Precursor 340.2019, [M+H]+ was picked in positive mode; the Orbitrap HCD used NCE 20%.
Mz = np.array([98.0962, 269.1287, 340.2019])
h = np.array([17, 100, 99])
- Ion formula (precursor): C20H26N3O2+
- Major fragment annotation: 269.1287 C16H17N2O2+; 98.0962 C6H12N+
- m/z 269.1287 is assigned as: C16H17N2O2+
- Losses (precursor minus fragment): C4H9N (pyrrolidine) to 269.1287
- Suggest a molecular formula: C20H25N3O2
- What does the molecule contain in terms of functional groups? amide; tertiary amine; benzene ring; pyridine; pyrrolidine
- Structure, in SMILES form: CCc1ccc(NC(=O)c2ccc(=O)n(CCN3CCCC3)c2)cc1
- Identified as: N-(4-ETHYLPHENYL)-6-OXO-1-[2-(PYRROLIDIN-1-YL)ETHYL]-1,6-DIHYDROPYRIDINE-3-CARBOXAMIDE
